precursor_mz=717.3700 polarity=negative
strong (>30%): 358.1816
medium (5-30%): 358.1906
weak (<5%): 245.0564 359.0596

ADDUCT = [2M-H]-
FORMULA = C16H29N3O4S
RDBE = 4
INSTRUMENT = Bruker timsTOF Pro 2
COLLISION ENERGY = 20/40/60 eV combined
CCS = 260.6
